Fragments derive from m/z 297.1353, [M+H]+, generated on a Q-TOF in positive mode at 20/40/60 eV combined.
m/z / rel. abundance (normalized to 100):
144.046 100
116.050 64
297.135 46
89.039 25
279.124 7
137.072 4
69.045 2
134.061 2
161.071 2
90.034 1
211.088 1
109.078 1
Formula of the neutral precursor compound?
C16H16N4O2
What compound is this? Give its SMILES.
N#CCc1cccc(C(=O)NC2CC(O)C2n2cccn2)c1
